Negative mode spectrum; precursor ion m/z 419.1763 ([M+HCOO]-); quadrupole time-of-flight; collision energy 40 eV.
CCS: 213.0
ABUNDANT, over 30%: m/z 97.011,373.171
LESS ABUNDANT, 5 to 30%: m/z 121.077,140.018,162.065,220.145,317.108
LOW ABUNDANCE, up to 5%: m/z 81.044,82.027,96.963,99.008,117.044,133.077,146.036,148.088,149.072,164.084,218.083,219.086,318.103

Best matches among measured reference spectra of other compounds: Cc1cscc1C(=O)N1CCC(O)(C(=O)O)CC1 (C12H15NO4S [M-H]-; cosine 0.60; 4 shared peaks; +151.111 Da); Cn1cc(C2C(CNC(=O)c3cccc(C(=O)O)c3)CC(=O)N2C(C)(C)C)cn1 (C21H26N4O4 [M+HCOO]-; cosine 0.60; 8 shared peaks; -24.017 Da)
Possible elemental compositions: C19H26N4O2S (+1.2 ppm), C16H33ClFO4P (-2.2 ppm), C21H27ClN2O2 (+5.3 ppm), C21H24F2N2O2 (-6.6 ppm), C16H27F5N2S (-9.1 ppm); 79 CHNOPSFCl formulas within 10 ppm
Q: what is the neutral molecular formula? C19H26N4O2S
Peak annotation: 373.171 C19H25N4O2S-, 317.108 C15H17N4O2S-, 220.145 C12H18N3O-, 162.065 C8H8N3O-, 140.018 C6H6NOS-, 121.077 C7H9N2-, 97.011 C5H5S-
Tentative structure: Cc1cc(C(=O)NCC2CC(=O)N(C(C)(C)C)C2c2cnn(C)c2)cs1
